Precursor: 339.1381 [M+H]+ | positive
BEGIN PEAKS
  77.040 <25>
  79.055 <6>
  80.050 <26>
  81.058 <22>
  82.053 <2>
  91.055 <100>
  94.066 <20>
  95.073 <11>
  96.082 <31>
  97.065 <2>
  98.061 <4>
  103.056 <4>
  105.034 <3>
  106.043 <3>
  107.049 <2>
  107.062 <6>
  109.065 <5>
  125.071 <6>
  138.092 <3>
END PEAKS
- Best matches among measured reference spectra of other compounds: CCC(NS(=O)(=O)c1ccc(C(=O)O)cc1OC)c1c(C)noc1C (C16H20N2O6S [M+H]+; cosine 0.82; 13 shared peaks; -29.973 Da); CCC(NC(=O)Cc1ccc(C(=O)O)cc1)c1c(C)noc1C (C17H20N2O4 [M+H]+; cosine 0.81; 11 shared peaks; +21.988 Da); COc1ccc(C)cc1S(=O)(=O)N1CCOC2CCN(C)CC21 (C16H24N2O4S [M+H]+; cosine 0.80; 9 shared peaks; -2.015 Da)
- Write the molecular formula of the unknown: C16H22N2O4S
- Assigned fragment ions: 96.082 C6H10N+, 91.055 C7H7+, 80.050 C5H6N+
- Rings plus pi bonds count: 7
- Connectivity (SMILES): CCC(NS(=O)(=O)c1cc(C)ccc1OC)c1c(C)noc1C
- Chemical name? N-[1-(3,5-dimethyl-1,2-oxazol-4-yl)propyl]-2-methoxy-5-methylbenzene-1-sulfonamide
- Instrument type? Bruker timsTOF Pro 2
- CE: 60 eV
- Collision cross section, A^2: 177.3
